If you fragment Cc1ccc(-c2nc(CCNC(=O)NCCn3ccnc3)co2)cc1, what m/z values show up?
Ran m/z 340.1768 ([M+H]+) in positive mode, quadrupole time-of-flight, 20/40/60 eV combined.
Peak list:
Mass | Abundance | assignment
87.057 | 14 | C3H7N2O+
99.056 | 8 | C4H7N2O+
118.066 | 26 | C8H8N+
158.097 | 10 | C11H12N+
186.092 | 53 | C12H12NO+
272.140 | 100 | C15H18N3O2+
340.178 | 14 | C18H22N5O2+
Ion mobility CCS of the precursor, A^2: 179.1
